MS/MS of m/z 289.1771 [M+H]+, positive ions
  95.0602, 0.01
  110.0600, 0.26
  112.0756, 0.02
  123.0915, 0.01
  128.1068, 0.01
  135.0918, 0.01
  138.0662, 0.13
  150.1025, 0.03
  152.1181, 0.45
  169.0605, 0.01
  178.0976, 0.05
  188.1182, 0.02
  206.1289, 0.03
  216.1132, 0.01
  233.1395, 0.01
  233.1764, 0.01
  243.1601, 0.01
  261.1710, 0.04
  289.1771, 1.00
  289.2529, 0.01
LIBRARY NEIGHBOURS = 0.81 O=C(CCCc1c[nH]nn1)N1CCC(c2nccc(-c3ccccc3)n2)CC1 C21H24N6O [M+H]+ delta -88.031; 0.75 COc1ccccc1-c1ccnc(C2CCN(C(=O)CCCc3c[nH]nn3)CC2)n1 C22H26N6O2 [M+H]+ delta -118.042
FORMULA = C14H20N6O
FRAGMENTS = 178.0976 C9H12N3O+; 152.1181 C8H14N3+; 138.0662 C6H8N3O+; 110.0600 C6H8NO+
RDBE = 8
SMILES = CCn1cc(CC(=O)N2CCCC(c3ncc[nH]3)C2)nn1
INSTRUMENT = Orbitrap ID-X
COLLISION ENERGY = NCE 20
